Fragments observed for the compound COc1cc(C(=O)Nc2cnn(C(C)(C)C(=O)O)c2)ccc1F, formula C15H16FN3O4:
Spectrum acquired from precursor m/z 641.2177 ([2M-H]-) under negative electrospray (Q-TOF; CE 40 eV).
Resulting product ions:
over 30%: 320.1056 [C15H15FN3O4-] 276.1153 [C14H15FN3O2-]
5 to 30%: 249.1044
up to 5%: 234.0687 [C11H9FN3O2-]
